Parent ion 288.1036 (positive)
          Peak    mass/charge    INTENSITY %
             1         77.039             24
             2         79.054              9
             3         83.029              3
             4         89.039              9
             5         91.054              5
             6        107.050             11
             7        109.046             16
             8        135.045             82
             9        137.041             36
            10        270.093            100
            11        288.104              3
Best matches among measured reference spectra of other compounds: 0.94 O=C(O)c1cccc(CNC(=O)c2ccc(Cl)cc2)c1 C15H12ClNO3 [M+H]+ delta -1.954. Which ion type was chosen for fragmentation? [M+H]+. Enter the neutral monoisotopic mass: 287.0958. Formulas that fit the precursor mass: C9H20ClFN3O2P (-0.9 ppm), C16H14FNO3 (+1.9 ppm), C9H22NO5PS (+2.4 ppm), C8H18FN3O5S (+4.2 ppm), C10H19ClFNO5 (+9.6 ppm); 35 CHNOPSFCl formulas within 10 ppm. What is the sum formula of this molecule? C16H14FNO3. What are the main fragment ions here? 270.093 C16H13FNO2+, 137.041 C8H6FO+, 77.039 C6H5+. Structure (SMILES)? Cc1ccc(C(=O)NCc2cccc(C(=O)O)c2)cc1F. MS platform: Bruker timsTOF Pro 2. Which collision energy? stepped 20/40/60 eV. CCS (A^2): 170.3.
